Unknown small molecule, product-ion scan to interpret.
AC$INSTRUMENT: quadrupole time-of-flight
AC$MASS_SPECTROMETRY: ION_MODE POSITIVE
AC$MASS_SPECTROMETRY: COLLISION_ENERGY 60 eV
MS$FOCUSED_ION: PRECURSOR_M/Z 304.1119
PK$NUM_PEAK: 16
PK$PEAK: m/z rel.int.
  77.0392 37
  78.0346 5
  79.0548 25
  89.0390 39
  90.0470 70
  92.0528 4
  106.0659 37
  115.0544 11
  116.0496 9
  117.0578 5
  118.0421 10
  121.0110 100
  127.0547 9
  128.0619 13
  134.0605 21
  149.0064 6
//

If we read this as [M+H]+, the neutral should be 304.1119 - 1.0073 = 303.1046 Da.
The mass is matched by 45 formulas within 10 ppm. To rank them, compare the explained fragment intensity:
C15H17N3O2S +1.6 ppm, 100%
C8H14FN9OS +6.7 ppm, 100%
C12H18FN3O3S -2.2 ppm, 98%
C13H22NO3PS -3.9 ppm, 98%
C10H18ClN7S +4.4 ppm, 98%
No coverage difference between C15H17N3O2S and C8H14FN9OS was observed; formula = C15H17N3O2S (+1.6 ppm, RDBE 9).
Candidate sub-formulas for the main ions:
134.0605 C8H8NO+, loss of C7H10N2OS
121.0110 C7H5S+, loss of C8H13N3O2
106.0659 C7H8N+, loss of C8H10N2O2S
90.0470 C7H6+, loss of C8H12N3O2S
89.0390 C7H5+, loss of C8H13N3O2S
79.0548 C6H7+, loss of C9H11N3O2S
77.0392 C6H5+, loss of C9H13N3O2S; phenyl
Suggested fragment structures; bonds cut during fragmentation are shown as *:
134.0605 *Cc1cccc(C(N)=O)c1
121.0110 *SCc1cccc(*)c1
90.0470 *Cc1cccc(*)c1
89.0390 *Cc1cccc(*)c1
Compound: CC(SCc1cccc(C(N)=O)c1)c1nc(C2CC2)no1; Formula: C15H17N3O2S
